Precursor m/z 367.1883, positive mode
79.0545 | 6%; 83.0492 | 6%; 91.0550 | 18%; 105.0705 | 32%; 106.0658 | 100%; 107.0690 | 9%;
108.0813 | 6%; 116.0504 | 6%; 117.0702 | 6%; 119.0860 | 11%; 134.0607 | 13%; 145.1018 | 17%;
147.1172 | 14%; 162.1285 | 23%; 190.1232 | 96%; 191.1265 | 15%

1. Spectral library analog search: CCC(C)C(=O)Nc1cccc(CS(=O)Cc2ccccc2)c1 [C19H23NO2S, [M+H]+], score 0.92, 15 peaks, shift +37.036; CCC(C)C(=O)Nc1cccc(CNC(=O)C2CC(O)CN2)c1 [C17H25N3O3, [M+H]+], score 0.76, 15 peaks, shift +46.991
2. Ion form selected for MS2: [M+H]+
3. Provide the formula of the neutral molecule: C19H22N6O2
4. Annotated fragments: 190.1232 C12H16NO+, 162.1285 C11H16N+, 134.0607 C8H8NO+, 116.0504 C8H6N+, 108.0813 C7H10N+, 106.0658 C7H8N+, 91.0550 C7H7+, 79.0545 C6H7+
5. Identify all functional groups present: amide, benzene ring, pyrimidine
6. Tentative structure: CCC(C)C(=O)Nc1cccc(CNC(=O)c2nc3nccc(C)n3n2)c1
7. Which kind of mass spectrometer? Bruker timsTOF Pro 2
8. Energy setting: 40 eV
9. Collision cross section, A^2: 187.3
